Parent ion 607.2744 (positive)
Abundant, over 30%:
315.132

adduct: [2M+Na]+
formula: C15H20N2O4
instrument: Bruker timsTOF Pro 2
collision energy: 20/40/60 eV combined
ccs: 237.9
